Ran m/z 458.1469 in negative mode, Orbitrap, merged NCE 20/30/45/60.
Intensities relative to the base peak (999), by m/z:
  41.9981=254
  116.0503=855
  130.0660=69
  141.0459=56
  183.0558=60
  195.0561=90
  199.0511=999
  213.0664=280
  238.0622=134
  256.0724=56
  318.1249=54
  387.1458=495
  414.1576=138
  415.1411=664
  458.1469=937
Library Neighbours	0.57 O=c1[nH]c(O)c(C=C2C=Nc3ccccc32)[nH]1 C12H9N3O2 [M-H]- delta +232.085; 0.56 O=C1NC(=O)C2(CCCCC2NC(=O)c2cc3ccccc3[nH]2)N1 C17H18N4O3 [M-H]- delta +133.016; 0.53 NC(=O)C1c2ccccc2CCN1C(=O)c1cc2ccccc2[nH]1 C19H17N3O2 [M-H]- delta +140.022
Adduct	[M-H]-
Candidate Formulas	C24H21N5O5 (-0.2 ppm), C19H22ClN9O3 (+1.7 ppm), C21H27F2NO6S (+3.2 ppm), C14H27F5N3O6P (-3.5 ppm), C15H29N3O11S (+4.1 ppm); 122 CHNOPSFCl formulas within 5 ppm
Formula	C24H21N5O5
Fragments	415.1411 C23H19N4O4-; 199.0511 C11H7N2O2-; 116.0503 C8H6N-
Groups	amide, imide, urea, benzene ring, indole
Smiles	O=C1NC(=O)NC1(C)c1cccc(CNC(=O)CN2C(=O)Cn3c(cc4ccccc43)C2=O)c1
